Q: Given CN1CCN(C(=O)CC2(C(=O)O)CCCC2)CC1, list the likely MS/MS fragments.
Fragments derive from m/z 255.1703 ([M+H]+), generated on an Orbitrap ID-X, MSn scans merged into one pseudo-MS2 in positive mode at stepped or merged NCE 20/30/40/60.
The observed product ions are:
Product m/z  abundance
44.050  6
58.065  19
67.054  32
79.054  7
81.070  47
85.065  3
99.092  7
101.107  62
109.065  4
127.075  11
127.087  10
166.123  9
209.165  36
237.160  100
255.170  14
